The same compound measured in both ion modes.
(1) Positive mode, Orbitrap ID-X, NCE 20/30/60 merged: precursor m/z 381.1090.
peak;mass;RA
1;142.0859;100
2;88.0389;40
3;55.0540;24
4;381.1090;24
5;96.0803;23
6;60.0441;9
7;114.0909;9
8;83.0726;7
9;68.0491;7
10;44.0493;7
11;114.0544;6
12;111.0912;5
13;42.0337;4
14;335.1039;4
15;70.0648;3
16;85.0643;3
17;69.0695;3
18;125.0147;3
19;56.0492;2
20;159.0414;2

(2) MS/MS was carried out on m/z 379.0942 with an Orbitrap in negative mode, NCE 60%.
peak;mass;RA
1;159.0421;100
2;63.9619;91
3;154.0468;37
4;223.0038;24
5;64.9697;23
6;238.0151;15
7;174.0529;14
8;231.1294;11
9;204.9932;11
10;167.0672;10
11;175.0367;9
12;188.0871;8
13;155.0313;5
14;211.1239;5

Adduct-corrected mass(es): 380.1017 from 381.1090 as [M+H]+, 380.1015 from 379.0942 as [M-H]-.
Question: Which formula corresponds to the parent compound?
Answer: C15H19F3N2O4S
Question: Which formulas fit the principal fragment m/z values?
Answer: from the [M-H]- precursor, 238.0151 C8H7F3NO2S-, 159.0421 C8H6F3-, 64.9697 HO2S-, 63.9619 O2S-
Question: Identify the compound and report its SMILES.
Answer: Cc1cc(C(F)(F)F)ccc1S(=O)(=O)NC1CCN(CC(=O)O)CC1
